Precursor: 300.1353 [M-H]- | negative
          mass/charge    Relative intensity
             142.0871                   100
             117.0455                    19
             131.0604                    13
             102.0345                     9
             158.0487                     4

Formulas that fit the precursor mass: C16H19N3O3 (-0.2 ppm), C11H22F3N3OS (-3.3 ppm), C10H24ClN3O5 (+7.1 ppm); 30 CHNOPSFCl formulas within 10 ppm. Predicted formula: C16H19N3O3. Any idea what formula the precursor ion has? C16H18N3O3-. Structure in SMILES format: CC1CN(C(=O)Cn2ncc3ccccc32)CCC1C(=O)O. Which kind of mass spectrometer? Bruker timsTOF Pro 2. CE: 40 eV. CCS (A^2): 187.1.
